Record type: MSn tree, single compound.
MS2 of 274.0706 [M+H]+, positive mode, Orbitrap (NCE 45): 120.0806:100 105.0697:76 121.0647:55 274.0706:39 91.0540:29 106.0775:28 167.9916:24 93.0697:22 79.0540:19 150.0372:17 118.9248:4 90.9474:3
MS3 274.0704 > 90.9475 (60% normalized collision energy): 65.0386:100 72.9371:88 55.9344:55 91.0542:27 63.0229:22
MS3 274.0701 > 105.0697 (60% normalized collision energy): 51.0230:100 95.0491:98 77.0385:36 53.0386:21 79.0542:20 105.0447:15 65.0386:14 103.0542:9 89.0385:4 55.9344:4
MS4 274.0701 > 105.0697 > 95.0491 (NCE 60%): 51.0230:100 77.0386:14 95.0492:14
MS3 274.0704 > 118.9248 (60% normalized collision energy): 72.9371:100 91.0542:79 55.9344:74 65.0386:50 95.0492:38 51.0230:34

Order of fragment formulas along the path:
C15H13FNOS+ -(C7H4FNOS)-> C8H9+
formula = C15H12FNOS
class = Organoheterocyclic compounds / Benzothiazoles
smiles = Cc1ccc(C)c(-n2sc3cc(F)ccc3c2=O)c1
